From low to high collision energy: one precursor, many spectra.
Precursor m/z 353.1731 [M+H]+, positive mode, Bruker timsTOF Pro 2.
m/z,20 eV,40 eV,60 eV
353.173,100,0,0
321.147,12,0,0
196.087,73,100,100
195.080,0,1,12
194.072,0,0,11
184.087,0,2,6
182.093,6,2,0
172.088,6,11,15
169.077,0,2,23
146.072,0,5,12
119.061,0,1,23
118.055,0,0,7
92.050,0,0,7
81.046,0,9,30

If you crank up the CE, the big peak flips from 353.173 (C18H21N6O2+) to 196.087 (C12H10N3+).
{"formula": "C18H20N6O2", "smiles": "COC1CC(c2nc(-c3cccnc3)c[nH]2)N(C(=O)Cn2cccn2)C1"}
